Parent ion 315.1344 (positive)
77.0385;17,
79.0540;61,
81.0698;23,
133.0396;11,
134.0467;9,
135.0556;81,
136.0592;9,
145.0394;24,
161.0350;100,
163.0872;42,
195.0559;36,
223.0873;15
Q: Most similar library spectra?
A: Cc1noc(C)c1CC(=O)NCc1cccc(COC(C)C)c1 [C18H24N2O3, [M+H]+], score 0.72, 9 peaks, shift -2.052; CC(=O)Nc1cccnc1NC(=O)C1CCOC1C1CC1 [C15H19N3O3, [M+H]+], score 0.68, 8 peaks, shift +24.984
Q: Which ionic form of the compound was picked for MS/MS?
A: [M+H]+
Q: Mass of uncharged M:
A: 314.1267
Q: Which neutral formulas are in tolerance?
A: C9H20ClFN6O3 (+0.6 ppm), C17H18N2O4 (+1.5 ppm), C9H23ClN6O2S (-6.5 ppm); 47 CHNOPSFCl formulas within 10 ppm
Q: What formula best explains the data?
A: C17H18N2O4
Q: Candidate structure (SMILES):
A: CCOc1ccc(C#N)cc1NC(=O)C1CC=CCC1C(=O)O
Q: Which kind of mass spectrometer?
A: Bruker timsTOF Pro 2
Q: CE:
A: 40 eV
Q: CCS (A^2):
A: 177.0
